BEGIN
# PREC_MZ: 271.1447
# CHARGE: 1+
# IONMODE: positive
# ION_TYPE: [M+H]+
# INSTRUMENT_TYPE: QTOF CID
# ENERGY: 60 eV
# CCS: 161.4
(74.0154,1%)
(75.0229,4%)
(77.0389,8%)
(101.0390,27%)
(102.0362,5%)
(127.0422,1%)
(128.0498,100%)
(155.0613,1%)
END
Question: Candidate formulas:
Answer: C10H24Cl2N4 (-1.4 ppm), C16H18N2O2 (+2.2 ppm), C15H23ClO2 (-4.6 ppm); 19 CHNOPSFCl formulas within 10 ppm
Question: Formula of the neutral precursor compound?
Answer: C16H18N2O2
Question: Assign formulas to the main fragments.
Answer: 128.0498 C9H6N+; 77.0389 C6H5+
Question: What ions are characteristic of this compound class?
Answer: 77.0389 = phenyl
Question: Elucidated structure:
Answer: CCC1COCCN1C(=O)c1nccc2ccccc12
